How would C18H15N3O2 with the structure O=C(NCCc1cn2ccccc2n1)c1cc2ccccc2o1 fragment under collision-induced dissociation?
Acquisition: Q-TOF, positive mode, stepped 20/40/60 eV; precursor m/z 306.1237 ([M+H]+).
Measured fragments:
#1 78.035  6
#2 89.040  5 [C7H5+]
#3 132.069  2 [C8H8N2+]
#4 145.030  9 [C9H5O2+]
#5 145.077  100 [C9H9N2+]
#6 288.114  3 [C18H14N3O+]
#7 306.124  74 [C18H16N3O2+]
Collision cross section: 174.0
